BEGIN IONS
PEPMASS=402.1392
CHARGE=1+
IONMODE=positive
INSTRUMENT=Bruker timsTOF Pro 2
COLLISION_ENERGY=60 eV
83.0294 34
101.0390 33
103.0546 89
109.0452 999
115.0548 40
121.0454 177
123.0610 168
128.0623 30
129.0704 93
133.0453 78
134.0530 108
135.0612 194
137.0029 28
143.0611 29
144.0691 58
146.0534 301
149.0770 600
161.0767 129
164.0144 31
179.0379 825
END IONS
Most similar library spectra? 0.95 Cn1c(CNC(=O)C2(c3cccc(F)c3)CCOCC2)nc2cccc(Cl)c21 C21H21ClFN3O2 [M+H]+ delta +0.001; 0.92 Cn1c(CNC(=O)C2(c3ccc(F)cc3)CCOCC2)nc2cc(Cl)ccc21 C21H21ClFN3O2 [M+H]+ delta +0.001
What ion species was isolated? [M+H]+
Composition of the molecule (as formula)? C21H21ClFN3O2
Any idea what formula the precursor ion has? C21H22ClFN3O2+
Determine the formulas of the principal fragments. 161.0767 C11H10F+, 149.0770 C10H10F+, 146.0534 C10H7F+, 135.0612 C9H8F+, 134.0530 C9H7F+, 123.0610 C8H8F+, 121.0454 C8H6F+, 109.0452 C7H6F+
Annotated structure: Cn1c(CNC(=O)C2(c3cccc(F)c3)CCOCC2)nc2cc(Cl)ccc21
